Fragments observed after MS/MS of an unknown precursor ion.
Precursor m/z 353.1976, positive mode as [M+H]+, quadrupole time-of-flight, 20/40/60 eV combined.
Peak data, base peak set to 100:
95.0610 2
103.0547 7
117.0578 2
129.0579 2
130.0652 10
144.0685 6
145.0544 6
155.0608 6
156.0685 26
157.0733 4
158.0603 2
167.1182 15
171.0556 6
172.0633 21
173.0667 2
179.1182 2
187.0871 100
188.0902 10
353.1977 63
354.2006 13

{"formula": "C20H24N4O2", "name": "5-methoxy-N-{[(2R,3S)-2-(1-methyl-1H-pyrazol-5-yl)oxan-3-yl]methyl}isoquinolin-1-amine", "smiles": "COc1cccc2c(NCC3CCCOC3c3ccnn3C)nccc12"}
